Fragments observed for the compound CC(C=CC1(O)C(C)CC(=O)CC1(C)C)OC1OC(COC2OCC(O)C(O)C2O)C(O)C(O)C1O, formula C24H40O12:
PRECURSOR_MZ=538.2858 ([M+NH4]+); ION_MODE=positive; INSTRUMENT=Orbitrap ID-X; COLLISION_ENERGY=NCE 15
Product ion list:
big peaks	209.1536 [C13H21O2+]	191.1428 [C13H19O+]
mid-size peaks	115.0387 [C5H7O3+]
small peaks	371.2072 [C19H31O7+]	323.1848 [C18H27O5+]	295.1025 [C11H19O9+]	133.0492 [C5H9O4+]
